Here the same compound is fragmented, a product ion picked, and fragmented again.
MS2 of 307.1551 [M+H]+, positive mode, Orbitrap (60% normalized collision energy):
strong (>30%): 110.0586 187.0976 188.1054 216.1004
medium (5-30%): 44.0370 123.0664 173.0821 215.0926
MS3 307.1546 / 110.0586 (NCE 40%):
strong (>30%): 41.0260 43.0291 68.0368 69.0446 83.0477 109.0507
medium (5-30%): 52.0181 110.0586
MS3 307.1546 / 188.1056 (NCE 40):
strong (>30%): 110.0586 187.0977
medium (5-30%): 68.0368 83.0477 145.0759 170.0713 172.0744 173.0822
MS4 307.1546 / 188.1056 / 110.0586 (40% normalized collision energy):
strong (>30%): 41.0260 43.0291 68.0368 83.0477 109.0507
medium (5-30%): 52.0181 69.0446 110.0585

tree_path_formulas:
C18H19N4O+, minus C14H13O gives C4H6N4+
C18H19N4O+, minus C8H7O gives C10H12N4+, minus C6H6 gives C4H6N4+
1. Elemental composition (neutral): C18H18N4O
2. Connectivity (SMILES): Nc1ncc(Cc2ccc(OCc3ccccc3)cc2)c(N)n1
